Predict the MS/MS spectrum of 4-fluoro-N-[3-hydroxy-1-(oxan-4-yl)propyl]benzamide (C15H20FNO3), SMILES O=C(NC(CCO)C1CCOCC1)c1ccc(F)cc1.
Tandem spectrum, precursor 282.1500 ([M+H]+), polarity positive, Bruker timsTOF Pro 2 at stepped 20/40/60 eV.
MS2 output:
282.151 45
264.140 30
140.051 23
123.025 100
95.030 45
81.071 6
79.055 6
75.024 6
CCS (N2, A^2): 163.1
